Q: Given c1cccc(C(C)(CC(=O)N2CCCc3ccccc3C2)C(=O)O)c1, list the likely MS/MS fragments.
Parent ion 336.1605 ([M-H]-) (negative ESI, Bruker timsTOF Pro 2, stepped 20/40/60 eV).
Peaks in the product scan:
292.1692 999
145.0650 94
162.0923 68
144.0810 61
117.0709 53
146.0967 51
130.0421 49
CCS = 278.4
